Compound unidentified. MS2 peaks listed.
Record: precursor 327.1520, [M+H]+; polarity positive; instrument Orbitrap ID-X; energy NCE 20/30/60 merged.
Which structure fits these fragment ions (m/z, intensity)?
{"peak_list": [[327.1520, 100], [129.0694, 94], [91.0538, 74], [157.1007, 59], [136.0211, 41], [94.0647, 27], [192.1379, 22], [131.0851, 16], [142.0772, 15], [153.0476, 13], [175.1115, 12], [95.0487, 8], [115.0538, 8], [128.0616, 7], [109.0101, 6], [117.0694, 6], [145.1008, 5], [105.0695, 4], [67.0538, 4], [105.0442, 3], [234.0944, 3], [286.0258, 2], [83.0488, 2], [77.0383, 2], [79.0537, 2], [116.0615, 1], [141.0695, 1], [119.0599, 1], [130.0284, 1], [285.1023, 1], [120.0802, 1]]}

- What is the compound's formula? C19H22N2OS
- Suggested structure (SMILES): c1ccc(C2(CNC(=S)Nc3ccccc3)CCOCC2)cc1
